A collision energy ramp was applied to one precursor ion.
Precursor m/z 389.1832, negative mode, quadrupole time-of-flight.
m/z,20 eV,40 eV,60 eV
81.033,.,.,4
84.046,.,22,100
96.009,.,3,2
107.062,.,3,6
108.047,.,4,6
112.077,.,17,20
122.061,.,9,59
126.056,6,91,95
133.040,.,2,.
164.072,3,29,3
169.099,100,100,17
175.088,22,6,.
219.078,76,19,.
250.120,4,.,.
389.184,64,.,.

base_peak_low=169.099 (C8H13N2O2-); base_peak_high=84.046 (C4H6NO-)
Question: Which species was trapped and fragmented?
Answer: [M-H]-
Question: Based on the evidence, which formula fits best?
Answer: C19H26N4O5
Question: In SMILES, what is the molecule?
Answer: Cc1nc(C2CC2)oc1C(=O)NCC1(O)CN(C(=O)C2CCC(=O)N(C)C2)C1
